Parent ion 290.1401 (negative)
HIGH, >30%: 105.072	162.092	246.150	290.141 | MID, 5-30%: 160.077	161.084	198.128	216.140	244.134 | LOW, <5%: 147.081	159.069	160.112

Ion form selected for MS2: [M-H]-. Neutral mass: 291.1471. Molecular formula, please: C16H21NO4. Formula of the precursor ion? C16H20NO4-. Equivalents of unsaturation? 7. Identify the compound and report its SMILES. Cc1ccc(C)c(C(=O)N(CC(=O)O)C2CCOCC2)c1. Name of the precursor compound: 2-[1-(2,5-dimethylphenyl)-N-(oxan-4-yl)formamido]acetic acid. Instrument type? Bruker timsTOF Pro 2. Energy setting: stepped 20/40/60 eV. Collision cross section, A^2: 173.5.
